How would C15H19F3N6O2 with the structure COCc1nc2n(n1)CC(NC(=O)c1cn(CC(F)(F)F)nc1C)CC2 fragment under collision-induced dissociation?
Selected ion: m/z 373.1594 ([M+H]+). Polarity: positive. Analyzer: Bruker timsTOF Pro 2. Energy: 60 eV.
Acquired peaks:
<5%:
80.0496 177.0644 204.0745
5-30%:
77.0387
>30%:
134.0722 191.0434
